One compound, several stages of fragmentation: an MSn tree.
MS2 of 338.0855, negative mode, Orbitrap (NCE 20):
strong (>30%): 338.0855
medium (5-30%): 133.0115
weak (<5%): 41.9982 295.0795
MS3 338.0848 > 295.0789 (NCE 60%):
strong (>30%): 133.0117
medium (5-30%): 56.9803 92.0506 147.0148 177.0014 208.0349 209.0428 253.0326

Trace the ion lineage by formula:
C19H16NO3S- -(CHNO)-> C18H15O2S-
adduct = [M-H]-
formula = C19H17NO3S
smiles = CCCOC(=O)c1ccc(NC(=O)c2csc3ccccc23)cc1
